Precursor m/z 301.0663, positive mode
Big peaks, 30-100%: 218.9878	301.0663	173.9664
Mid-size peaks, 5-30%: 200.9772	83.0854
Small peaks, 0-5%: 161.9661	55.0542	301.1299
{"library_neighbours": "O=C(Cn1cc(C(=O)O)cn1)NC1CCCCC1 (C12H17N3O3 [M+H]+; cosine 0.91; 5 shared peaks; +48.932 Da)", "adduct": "[M+H]+", "formula": "C11H17BrN4O", "precursor_ion": "C11H18BrN4O+", "fragments": "218.9878 C5H8BrN4O+; 200.9772 C5H6BrN4+; 173.9664 C4H5BrN3+; 83.0854 C6H11+", "rdbe": "5", "smiles": "Nc1nn(CC(=O)NC2CCCCC2)cc1Br", "instrument": "Orbitrap ID-X", "collision_energy": "20% (normalized)"}
